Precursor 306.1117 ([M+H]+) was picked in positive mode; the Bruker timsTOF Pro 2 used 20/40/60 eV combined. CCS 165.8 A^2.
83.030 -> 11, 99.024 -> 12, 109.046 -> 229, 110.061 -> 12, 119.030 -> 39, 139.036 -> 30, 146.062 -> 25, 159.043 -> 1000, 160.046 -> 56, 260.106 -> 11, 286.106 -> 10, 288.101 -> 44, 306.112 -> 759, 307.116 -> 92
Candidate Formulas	C14H16ClN5O (+0.3 ppm), C7H15F4N7S (-0.5 ppm), C14H15F4NO2 (+1.7 ppm), C13H21Cl2N3O (-5.7 ppm), C9H18F3N3O3S (+7.6 ppm); 47 CHNOPSFCl formulas within 10 ppm
Formula	C14H15F4NO2
Neutral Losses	H2O (water) to 288.101
Name	3-(fluoromethyl)-1-{[3-(trifluoromethyl)phenyl]methyl}pyrrolidine-3-carboxylic acid
Smiles	C(F)C1(C(=O)O)CCN(Cc2cccc(C(F)(F)F)c2)C1
